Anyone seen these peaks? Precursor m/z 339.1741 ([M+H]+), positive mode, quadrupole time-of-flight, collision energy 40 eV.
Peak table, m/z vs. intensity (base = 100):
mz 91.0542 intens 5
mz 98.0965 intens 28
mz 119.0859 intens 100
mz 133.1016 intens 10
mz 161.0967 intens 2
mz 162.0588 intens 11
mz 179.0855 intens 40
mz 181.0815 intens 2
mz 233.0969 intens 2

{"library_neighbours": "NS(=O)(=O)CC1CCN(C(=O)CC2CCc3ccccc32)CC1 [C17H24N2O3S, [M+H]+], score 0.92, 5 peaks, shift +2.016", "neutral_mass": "338.1664", "formula": "C17H26N2O3S", "smiles": "Cc1ccc(CCC(=O)N2CCC(CS(N)(=O)=O)CC2)c(C)c1"}
